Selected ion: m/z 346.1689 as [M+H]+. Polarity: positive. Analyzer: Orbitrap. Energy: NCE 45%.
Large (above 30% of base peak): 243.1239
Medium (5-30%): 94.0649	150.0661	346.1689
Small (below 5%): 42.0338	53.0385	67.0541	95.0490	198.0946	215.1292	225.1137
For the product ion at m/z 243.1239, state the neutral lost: C4H9NS. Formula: C17H23N5OS. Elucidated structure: Cn1c(N2CCCC(C(=O)N3CCSCC3)C2)nc2cccnc21.
